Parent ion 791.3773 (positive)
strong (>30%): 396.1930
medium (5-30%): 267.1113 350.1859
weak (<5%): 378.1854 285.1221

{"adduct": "[2M+H]+", "formula": "C22H25N3O4", "precursor_ion": "C44H51N6O8+", "fragments": "396.1930 C22H26N3O4+; 350.1859 C21H24N3O2+; 267.1113 C16H15N2O2+", "smiles": "CC(C)(C(=O)Nc1cccc(C(=O)N2CCCCC2C(=O)O)c1)c1cccnc1", "instrument": "Bruker timsTOF Pro 2", "collision_energy": "40 eV", "ccs": "271.7"}
